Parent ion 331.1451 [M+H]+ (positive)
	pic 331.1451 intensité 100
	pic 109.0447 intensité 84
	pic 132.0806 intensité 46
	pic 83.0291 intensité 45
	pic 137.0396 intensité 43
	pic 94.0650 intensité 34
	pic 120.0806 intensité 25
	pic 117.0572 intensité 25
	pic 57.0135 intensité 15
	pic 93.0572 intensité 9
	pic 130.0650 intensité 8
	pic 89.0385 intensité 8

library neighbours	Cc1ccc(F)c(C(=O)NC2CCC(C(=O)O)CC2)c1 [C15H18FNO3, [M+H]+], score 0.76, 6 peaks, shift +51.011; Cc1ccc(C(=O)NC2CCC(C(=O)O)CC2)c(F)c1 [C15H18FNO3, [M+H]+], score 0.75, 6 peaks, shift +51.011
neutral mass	330.1380
formula	C18H19FN2O3
precursor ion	C18H20FN2O3+
fragments	137.0396 C8H6FO+; 132.0806 C9H10N+; 120.0806 C8H10N+; 117.0572 C8H7N+; 109.0447 C7H6F+; 94.0650 C6H8N+; 93.0572 C6H7N+; 83.0291 C5H4F+
groups	amide, alcohol, benzene ring, pyridine, aryl fluoride
smiles	O=C(NCC(CO)Cc1cccnc1)C1Cc2cc(F)ccc2O1
instrument	Orbitrap ID-X, MSn scans merged into one pseudo-MS2
collision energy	NCE 20/40/45/60 merged
